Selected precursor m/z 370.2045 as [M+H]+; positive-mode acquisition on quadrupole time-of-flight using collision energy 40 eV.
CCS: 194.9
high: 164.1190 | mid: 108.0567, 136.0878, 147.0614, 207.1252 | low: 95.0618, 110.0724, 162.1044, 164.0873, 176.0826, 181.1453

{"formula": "C20H24FN5O", "groups": "aniline nitrogen, urea, benzene ring, piperidine, pyrazole, aryl fluoride", "smiles": "Cn1cc(N2CCCC(NC(=O)NC3C4Cc5cc(F)ccc5C43)C2)cn1"}
